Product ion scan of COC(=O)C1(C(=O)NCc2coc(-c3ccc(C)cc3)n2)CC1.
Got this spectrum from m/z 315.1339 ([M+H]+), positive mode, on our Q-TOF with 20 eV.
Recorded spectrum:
117.070 (12), 119.050 (5), 127.040 (8, C6H7O3+), 144.081 (14, C10H10N+), 171.092 (4, C11H11N2+), 172.077 (100, C11H10NO+), 179.083 (3, C9H11N2O2+), 198.077 (19), 315.135 (56, C17H19N2O4+)
